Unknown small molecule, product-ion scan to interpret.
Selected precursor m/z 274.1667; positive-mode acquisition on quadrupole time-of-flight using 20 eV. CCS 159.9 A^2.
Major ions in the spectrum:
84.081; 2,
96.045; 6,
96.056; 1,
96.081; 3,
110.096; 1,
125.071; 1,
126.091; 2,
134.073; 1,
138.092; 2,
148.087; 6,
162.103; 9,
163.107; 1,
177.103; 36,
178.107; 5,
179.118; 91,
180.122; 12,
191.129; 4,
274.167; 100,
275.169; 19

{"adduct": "[M+H]+", "formula": "C14H19N5O", "smiles": "Cc1cc(CN2CCC(Nc3cccnn3)CC2)on1"}
